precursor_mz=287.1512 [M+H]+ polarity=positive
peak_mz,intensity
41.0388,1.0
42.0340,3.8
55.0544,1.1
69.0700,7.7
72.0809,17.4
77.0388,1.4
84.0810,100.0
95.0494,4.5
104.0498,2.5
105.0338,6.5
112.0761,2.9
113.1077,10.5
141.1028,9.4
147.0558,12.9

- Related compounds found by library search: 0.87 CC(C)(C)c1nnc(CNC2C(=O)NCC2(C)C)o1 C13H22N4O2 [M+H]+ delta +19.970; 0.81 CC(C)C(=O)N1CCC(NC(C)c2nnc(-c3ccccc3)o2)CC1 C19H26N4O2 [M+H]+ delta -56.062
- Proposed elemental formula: C15H18N4O2
- Note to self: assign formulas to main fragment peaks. 147.0558 C8H7N2O+; 141.1028 C7H13N2O+; 113.1077 C6H13N2+; 84.0810 C5H10N+; 72.0809 C4H10N+
- 2D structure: CC1(C)CNC(=O)C1NCc1nnc(-c2ccccc2)o1
- Instrument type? Orbitrap ID-X
- Which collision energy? NCE 60%
